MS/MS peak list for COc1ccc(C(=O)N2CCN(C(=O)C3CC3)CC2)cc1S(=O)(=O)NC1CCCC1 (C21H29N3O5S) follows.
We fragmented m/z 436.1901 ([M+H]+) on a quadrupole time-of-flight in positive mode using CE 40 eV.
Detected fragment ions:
135.045 3
151.039 6
199.006 17
214.018 35
250.054 9
282.080 100
300.102 3
Collision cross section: 197.3
